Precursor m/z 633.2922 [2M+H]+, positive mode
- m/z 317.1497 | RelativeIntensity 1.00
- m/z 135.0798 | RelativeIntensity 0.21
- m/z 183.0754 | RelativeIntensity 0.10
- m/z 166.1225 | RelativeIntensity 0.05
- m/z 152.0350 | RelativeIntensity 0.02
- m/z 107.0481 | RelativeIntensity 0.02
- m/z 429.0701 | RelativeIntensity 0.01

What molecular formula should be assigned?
C17H20N2O4
What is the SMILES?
COc1cc(=O)[nH]cc1C(=O)N(C)C(C)Cc1ccc(O)cc1
Instrument:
Bruker timsTOF Pro 2
Collision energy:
40 eV
Collision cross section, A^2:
233.8
